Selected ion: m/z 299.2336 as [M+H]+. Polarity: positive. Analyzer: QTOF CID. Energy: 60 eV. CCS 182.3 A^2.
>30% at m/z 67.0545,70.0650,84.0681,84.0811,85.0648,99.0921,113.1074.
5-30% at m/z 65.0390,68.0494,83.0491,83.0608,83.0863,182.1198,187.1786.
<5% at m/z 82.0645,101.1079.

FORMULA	C16H30N2O3
GROUPS	amide; alcohol; tertiary amine; piperazine
SMILES	CC(C)(C)C(O)CN1CCN(C(=O)C2CCOCC2)CC1
